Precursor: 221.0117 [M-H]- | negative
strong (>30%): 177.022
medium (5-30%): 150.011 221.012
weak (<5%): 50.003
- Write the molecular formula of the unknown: C10H7ClN2O2
- Main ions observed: 177.022 C9H6ClN2-
- Assigned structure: O=C(O)c1cnn(-c2cccc(Cl)c2)c1
- MS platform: Orbitrap ID-X
- Which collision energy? 15% (normalized)
